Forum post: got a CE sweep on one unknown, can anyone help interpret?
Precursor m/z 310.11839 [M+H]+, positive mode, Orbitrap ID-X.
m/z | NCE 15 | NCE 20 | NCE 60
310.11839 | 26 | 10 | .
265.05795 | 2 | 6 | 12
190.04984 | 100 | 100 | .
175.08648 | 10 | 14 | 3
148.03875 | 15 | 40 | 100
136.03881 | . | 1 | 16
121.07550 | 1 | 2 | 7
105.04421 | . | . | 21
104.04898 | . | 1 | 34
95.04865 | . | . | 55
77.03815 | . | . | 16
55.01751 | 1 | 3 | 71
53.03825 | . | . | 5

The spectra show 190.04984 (C10H8NO3+) as the strongest signal at low energy, with 148.03875 (C8H6NO2+) taking its place at high energy.
Question: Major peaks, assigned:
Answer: 190.04984 C10H8NO3+; 175.08648 C10H11N2O+; 148.03875 C8H6NO2+; 136.03881 C7H6NO2+; 104.04898 C7H6N+; 77.03815 C6H5+; 55.01751 C3H3O+
Question: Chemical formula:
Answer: C17H15N3O3
Question: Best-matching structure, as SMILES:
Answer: O=C(CCn1c(=O)oc2ccccc21)NN=Cc1ccccc1
